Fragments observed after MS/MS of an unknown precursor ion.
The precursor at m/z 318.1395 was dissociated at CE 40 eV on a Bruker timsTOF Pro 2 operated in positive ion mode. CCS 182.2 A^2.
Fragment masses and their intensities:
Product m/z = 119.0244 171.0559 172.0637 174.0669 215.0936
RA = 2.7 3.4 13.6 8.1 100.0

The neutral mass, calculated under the [M+H]+ assumption, is 318.1395 - 1.0073 = 317.1322 Da.
formula_candidates=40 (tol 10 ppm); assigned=C15H19N5OS; error=+3.8 ppm; rdbe=9
Formulas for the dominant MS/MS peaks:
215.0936 C11H11N4O+, loss of C4H9NS
174.0669 C9H8N3O+, loss of C6H12N2S
171.0559 C10H7N2O+, loss of C5H13N3S
Suggested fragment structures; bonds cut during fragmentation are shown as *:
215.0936 *C(=O)Nc1ccc(-n2nc(C)cc2C)nc1
What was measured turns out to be Cc1cc(C)n(-c2ccc(NC(=O)N3CCSCC3)cn2)n1, i.e. C15H19N5OS.
